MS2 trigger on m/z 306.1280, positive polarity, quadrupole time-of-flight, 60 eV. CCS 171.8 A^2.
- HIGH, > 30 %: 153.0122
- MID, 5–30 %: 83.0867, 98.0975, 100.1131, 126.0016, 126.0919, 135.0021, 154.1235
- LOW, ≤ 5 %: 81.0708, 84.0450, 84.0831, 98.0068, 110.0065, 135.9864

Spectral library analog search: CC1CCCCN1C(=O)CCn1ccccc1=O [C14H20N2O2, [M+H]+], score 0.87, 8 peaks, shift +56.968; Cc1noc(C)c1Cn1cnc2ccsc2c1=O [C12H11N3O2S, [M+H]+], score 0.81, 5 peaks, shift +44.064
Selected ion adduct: [M+H]+
Monoisotopic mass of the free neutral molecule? 305.1198
Elemental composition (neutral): C15H19N3O2S
Assign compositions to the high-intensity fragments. 154.1235 C9H16NO+, 153.0122 C6H5N2OS+, 100.1131 C6H14N+
Structure, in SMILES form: CC1CCCCN1C(=O)CCn1cnc2sccc2c1=O
